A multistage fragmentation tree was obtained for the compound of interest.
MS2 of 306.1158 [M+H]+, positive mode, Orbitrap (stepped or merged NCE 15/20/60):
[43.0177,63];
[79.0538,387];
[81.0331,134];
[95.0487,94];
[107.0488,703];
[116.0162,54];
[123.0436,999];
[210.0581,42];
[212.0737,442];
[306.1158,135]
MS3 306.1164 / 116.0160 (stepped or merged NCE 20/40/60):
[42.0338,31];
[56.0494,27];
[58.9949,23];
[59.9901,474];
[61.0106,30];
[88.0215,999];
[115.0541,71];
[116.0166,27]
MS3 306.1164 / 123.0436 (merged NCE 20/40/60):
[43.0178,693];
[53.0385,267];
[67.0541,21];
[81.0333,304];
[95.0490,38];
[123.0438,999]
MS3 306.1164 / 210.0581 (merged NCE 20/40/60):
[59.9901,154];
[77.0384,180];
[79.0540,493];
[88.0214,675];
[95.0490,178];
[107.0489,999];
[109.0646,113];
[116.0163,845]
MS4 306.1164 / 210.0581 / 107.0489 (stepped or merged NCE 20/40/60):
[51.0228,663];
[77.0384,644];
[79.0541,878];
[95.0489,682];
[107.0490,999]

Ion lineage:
C16H20NO3S+, minus C12H14O2 gives C4H6NOS+
C16H20NO3S+, minus C9H13NOS gives C7H7O2+
C16H20NO3S+, minus C6H8O gives C10H12NO2S+, minus C3H5NOS gives C7H7O+
formula	C16H19NO3S
smiles	Cc1cc(C(=O)N2CCSC(c3ccco3)CC2)c(C)o1
